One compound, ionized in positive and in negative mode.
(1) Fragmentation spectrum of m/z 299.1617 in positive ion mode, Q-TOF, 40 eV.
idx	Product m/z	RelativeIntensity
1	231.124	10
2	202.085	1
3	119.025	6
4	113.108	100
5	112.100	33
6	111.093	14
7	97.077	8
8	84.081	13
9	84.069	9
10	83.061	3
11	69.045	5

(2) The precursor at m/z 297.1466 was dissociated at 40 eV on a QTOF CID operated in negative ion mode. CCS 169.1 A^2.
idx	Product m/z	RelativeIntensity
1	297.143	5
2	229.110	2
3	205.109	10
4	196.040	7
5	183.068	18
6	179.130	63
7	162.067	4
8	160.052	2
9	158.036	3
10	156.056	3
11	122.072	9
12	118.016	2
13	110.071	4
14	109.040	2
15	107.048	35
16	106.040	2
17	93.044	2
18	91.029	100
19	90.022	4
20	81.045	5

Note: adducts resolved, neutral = 298.1544 from 299.1617 as [M+H]+; 298.1539 from 297.1466 as [M-H]-.
Formula: C15H18N6O
Fragments: from the [M+H]+ precursor, 231.124 C12H15N4O+; 113.108 C6H13N2+; 112.100 C6H12N2+; 111.093 C6H11N2+; 84.081 C5H10N+
Smiles: CCN1CCN(C(=O)c2cc(C#N)c[nH]2)CC1c1ncc[nH]1
Name: 5-[4-ethyl-3-(1H-imidazol-2-yl)piperazine-1-carbonyl]-1H-pyrrole-3-carbonitrile
